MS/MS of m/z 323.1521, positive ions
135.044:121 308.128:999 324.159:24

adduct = [M]+
neutral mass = 323.1521
formula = C20H21NO3
fragments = 308.128 C19H18NO3+, 135.044 C8H7O2+
instrument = Orbitrap ID-X
collision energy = NCE 20%
